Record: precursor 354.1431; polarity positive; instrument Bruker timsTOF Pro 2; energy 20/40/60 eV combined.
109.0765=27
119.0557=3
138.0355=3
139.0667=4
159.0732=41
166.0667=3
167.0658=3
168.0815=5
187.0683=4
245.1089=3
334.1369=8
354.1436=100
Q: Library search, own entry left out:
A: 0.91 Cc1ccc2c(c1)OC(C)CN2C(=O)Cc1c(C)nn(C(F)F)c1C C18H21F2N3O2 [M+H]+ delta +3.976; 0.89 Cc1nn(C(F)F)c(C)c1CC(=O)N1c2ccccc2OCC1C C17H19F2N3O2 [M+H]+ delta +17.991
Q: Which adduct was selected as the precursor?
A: [M+H]+
Q: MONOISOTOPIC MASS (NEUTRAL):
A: 353.1351
Q: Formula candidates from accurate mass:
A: C20H20FN3S (-1.1 ppm), C17H18F3N3O2 (+2.0 ppm), C15H26F2NO2PS (-9.0 ppm); 67 CHNOPSFCl formulas within 10 ppm
Q: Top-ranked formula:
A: C17H18F3N3O2
Q: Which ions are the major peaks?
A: 334.1369 C17H18F2N3O2+; 159.0732 C7H9F2N2+; 109.0765 C6H9N2+
Q: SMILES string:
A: Cc1nn(C(F)F)c(C)c1CC(=O)N1CC(C)Oc2cc(F)ccc21
